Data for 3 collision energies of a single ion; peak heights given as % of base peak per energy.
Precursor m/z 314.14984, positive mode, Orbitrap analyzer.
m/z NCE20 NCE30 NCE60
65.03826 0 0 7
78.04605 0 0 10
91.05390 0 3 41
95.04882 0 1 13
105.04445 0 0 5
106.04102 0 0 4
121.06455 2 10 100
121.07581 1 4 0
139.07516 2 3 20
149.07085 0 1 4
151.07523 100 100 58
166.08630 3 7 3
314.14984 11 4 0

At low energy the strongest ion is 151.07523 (C9H11O2+), but at high energy 121.06455 (C8H9O+) outgrows it.
Adduct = [M+H]+
Fragments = 151.07523 C9H11O2+; 139.07516 C8H11O2+; 121.06455 C8H9O+; 95.04882 C6H7O+; 91.05390 C7H7+; 78.04605 C6H6+
Formula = C17H19N3O3
Smiles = c1nc(C(=O)NCc2ccc(OC)cc2OC)cc(C2CC2)n1
